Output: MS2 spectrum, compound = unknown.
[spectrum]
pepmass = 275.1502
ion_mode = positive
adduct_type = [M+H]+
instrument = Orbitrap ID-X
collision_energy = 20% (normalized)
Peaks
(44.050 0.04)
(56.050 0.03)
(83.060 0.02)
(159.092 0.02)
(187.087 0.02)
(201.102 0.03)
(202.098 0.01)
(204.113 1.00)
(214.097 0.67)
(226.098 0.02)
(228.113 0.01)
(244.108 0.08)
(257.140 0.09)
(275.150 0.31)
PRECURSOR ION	C14H19N4O2+
FORMULA	C14H18N4O2
GROUPS	amide; secondary amine; benzene ring; pyrazole
SMILES	n1(C)c(C)c(NC(=O)CNC)c(=O)n1-c1ccccc1
